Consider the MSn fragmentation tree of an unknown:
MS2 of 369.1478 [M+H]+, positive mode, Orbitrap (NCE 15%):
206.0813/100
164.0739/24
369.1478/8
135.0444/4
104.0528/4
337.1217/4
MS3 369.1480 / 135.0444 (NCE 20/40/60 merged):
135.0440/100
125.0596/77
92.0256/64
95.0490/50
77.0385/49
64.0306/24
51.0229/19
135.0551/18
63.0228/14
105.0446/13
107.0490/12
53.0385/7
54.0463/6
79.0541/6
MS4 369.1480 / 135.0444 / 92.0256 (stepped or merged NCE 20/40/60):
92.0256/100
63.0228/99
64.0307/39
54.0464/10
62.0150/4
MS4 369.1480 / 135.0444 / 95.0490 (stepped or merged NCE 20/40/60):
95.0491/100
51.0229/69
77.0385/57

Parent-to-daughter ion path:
C17H25N2O5S+, minus C9H18N2O3S gives C8H7O2+, minus C2H3O gives C6H4O+
C17H25N2O5S+, minus C9H18N2O3S gives C8H7O2+, minus C2O gives C6H7O+
Based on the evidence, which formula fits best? C17H24N2O5S. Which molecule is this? methyl N-((3-methoxyphenyl)carbonyl)-beta-alanylmethioninate. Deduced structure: C(CSC)C(NC(=O)CCNC(=O)c1cccc(OC)c1)C(=O)OC.
